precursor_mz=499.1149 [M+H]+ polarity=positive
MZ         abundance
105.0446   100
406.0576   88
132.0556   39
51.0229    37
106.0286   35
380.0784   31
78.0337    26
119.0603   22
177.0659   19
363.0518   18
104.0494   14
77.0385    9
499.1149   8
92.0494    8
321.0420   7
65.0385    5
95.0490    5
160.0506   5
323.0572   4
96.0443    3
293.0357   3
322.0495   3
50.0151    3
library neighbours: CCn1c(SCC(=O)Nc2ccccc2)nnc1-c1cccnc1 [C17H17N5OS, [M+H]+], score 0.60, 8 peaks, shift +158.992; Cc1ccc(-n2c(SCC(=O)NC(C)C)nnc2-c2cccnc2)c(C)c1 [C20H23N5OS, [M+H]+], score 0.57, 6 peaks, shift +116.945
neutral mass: 498.1086
candidate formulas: C23H17F3N6O2S (-1.9 ppm), C17H25ClF2N6O3S2 (-2.0 ppm), C25H20F6O2S (-2.4 ppm), C15H24ClF4N4O6P (+3.6 ppm), C18H15ClF4N10O (+4.3 ppm); 263 CHNOPSFCl formulas within 5 ppm
formula: C23H17F3N6O2S
fragments: 406.0576 C17H11F3N5O2S+; 380.0784 C16H13F3N5OS+; 119.0603 C7H7N2+; 105.0446 C6H5N2+; 78.0337 C5H4N+
smiles: O=C(CSc1nnc(-c2ccncc2)n1-c1cccc(C(F)(F)F)c1)NC(=O)Nc1ccccc1
instrument: Orbitrap ID-X, MSn scans merged into one pseudo-MS2
collision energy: NCE 15/20/30/40/60 merged
